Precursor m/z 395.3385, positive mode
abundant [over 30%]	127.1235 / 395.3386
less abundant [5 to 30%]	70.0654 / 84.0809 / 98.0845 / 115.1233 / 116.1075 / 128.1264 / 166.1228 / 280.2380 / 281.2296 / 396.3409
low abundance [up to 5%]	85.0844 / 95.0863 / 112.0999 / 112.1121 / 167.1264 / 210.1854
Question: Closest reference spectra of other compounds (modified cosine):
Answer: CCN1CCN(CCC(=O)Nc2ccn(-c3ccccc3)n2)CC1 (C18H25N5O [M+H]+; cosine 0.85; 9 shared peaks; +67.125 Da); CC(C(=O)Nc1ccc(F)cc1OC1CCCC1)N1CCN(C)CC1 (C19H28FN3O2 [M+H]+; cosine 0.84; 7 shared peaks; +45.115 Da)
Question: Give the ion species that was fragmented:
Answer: [M+H]+
Question: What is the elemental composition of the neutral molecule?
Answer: C22H42N4O2
Question: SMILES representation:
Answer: CCN1CCN(CCC(=O)NCC2(N3CCOC(C)(C)C3)CCCCC2)CC1
Question: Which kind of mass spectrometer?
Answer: Bruker timsTOF Pro 2
Question: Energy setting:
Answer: 20/40/60 eV combined
Question: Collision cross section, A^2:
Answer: 200.5
